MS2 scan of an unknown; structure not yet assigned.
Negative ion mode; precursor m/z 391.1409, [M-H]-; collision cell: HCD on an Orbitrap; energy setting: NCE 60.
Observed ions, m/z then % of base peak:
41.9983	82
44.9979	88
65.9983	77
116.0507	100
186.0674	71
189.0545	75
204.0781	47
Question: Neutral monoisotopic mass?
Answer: 392.1485
Question: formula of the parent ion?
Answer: C21H19N4O4-
Question: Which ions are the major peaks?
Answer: 204.0781 C10H10N3O2-; 186.0674 C10H8N3O-; 116.0507 C8H6N-; 65.9983 C3NO-; 41.9983 CNO-
Question: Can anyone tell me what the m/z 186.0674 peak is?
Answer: C10H8N3O-
Question: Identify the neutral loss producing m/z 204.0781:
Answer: C11H9NO2
Question: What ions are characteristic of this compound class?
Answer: 41.9983 = cyanate
Question: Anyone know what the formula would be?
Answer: C21H20N4O4
Question: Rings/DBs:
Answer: 14
Question: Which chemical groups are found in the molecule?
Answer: amide, methoxy, benzene ring
Question: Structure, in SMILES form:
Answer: C(=O)(Cc1noc(C2Cc3ccccc3N2C(C)=O)n1)Nc1ccccc1OC
